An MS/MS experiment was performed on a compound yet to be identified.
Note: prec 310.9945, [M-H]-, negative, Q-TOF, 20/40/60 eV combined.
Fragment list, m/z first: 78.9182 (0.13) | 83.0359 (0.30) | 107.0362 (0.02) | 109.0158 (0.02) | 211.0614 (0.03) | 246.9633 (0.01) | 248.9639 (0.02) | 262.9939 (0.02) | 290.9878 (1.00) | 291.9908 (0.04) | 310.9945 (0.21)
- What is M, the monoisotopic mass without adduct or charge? 312.0022
- Precursor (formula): C11H9BrFN4O-
- For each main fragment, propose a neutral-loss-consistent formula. 290.9878 C11H8BrN4O-, 83.0359 C2H3N4-, 78.9182 Br-
- The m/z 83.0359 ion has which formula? C2H3N4-
- Precursor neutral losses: FH (hydrogen fluoride) to 290.9878
- Fingerprint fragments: 78.9182 = bromide
- What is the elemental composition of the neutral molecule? C11H10BrFN4O
- Degrees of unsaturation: 8
- Notes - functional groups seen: amide, benzene ring, aryl fluoride, aryl bromide
- Structural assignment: O=C(CCc1ccc(Br)cc1F)Nc1nnc[nH]1
- Give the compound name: 3-(4-bromo-2-fluorophenyl)-N-(4H-1,2,4-triazol-3-yl)propanamide
